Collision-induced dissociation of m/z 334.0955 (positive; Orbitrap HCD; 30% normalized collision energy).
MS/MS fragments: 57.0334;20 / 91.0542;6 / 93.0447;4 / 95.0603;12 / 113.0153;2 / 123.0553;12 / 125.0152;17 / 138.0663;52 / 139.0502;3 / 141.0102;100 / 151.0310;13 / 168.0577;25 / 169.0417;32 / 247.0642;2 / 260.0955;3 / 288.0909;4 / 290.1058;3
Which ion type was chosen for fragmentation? [M+H]+. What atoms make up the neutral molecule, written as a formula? C16H16ClN3O3. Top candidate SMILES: CCC(NC(=O)c1ccnc(C)n1)(C(=O)O)c1ccc(Cl)cc1.
